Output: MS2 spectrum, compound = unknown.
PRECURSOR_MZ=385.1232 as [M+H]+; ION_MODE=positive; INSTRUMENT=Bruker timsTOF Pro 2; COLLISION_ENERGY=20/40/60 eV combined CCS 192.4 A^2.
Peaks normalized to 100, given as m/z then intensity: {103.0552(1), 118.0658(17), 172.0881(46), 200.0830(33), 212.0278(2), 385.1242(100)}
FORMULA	C20H18ClFN4O
GROUPS	amide, benzene ring, aryl fluoride, aryl chloride
SMILES	Cn1c(CC(=O)N2CCCc3c(Cl)ccc(F)c32)nnc1-c1ccccc1
NAME	1-(5-chloro-8-fluoro-1,2,3,4-tetrahydroquinolin-1-yl)-2-(4-methyl-5-phenyl-4H-1,2,4-triazol-3-yl)ethan-1-one
